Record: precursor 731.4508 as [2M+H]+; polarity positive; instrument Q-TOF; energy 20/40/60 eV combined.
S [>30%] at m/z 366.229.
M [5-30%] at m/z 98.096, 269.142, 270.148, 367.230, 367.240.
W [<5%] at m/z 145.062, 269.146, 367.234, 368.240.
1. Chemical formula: C21H27N5O
2. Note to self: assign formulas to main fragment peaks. 366.229 C21H28N5O+; 269.142 C15H17N4O+; 98.096 C6H12N+
3. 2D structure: C1CCNCCC1N(Cc1nccc(N)n1)C(=O)c1ccc2c(c1)CCC2
4. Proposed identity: N-[(4-aminopyrimidin-2-yl)methyl]-N-(azepan-4-yl)-2,3-dihydro-1H-indene-5-carboxamide
